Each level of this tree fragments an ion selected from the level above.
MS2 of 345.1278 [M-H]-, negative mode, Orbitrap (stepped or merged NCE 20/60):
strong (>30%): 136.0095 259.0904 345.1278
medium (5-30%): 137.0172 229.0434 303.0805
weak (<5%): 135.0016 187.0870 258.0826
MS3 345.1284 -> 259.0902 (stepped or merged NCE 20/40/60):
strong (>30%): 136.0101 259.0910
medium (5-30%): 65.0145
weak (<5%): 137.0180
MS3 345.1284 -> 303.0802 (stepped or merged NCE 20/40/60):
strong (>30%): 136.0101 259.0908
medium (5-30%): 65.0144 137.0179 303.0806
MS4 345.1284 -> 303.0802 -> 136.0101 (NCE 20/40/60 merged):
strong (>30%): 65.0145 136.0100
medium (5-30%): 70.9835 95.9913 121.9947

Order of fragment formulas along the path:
C18H21N2O3S- -(C4H6O2)-> C14H15N2OS-
C18H21N2O3S- -(C3H6)-> C15H15N2O3S- -(C9H11O3)-> C6H4N2S-
Identify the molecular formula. C18H22N2O3S. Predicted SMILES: O=C(Nc1sc(C(=O)OC(C)C)c(C)c1C#N)C1CC2CCC1C2. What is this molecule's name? isopropyl 5-[(bicyclo[2.2.1]hept-2-ylcarbonyl)amino]-4-cyano-3-methyl-2-thiophenecarboxylate.
